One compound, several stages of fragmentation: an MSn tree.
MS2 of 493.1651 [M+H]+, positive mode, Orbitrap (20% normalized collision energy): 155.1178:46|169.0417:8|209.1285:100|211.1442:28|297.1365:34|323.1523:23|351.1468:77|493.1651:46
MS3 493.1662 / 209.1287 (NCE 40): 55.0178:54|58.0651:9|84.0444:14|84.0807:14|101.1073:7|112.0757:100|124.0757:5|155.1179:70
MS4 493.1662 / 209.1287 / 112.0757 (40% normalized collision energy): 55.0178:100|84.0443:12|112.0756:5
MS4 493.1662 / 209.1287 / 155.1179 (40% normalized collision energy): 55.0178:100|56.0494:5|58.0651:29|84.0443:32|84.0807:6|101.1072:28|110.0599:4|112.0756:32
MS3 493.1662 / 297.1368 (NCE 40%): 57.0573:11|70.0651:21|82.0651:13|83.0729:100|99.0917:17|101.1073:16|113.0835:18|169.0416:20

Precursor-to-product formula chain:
C25H31Cl2N2O4+, minus C14H14Cl2O2 gives C11H17N2O2+, minus C5H7NO gives C6H10NO+
C25H31Cl2N2O4+, minus C14H14Cl2O2 gives C11H17N2O2+, minus C3H2O gives C8H15N2O+
C25H31Cl2N2O4+, minus C10H9ClO2 gives C15H22ClN2O2+
FORMULA	C25H30Cl2N2O4
SMILES	Cc1cc(Cl)ccc1OC(C)C(=O)N1CCCN(C(=O)C(C)Oc2ccc(Cl)cc2C)CC1
NAME	1,4-bis[2-(4-chloro-2-methylphenoxy)propanoyl]-1,4-diazepane
